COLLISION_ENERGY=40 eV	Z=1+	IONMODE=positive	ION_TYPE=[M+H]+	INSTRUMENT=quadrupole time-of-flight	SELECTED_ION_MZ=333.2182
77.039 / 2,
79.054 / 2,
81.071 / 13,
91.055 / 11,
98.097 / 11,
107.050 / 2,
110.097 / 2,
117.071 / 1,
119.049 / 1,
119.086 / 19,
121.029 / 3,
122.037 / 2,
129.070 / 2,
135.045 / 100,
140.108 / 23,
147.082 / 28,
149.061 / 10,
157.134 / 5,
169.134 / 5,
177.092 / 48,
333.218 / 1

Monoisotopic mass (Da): 332.2100
Assign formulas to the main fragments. 177.092 C11H13O2+; 149.061 C9H9O2+; 147.082 C10H11O+; 140.108 C8H14NO+; 119.086 C9H11+; 98.097 C6H12N+; 91.055 C7H7+; 81.071 C6H9+
Best-fit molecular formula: C19H28N2O3
Ring/double-bond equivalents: 7
Which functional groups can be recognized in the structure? amide; secondary amine; benzene ring
Annotated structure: CC(=O)NC1CCC(NCC(C)(C)c2ccc3c(c2)OCO3)CC1
